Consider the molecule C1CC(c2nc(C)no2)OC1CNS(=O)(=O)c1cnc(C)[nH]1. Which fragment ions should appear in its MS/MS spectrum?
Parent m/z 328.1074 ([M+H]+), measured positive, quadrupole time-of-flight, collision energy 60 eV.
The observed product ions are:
m/z, Relative intensity, annotation
80.049, 80, C5H6N+
81.045, 81, C4H5N2+
82.065, 74, C5H8N+
83.049, 26, C5H7O+
83.060, 68, C4H7N2+
101.017, 29, C3H5N2S+
111.055, 35, C5H7N2O+
145.007, 100, C4H5N2O2S+
Ion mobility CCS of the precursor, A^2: 167.8
